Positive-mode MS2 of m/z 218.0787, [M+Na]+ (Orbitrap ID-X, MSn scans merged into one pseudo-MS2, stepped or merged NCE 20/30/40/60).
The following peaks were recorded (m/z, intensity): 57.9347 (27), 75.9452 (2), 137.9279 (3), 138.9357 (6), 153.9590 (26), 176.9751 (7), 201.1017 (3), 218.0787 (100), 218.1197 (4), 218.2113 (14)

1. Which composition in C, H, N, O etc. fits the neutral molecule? C10H13NO3
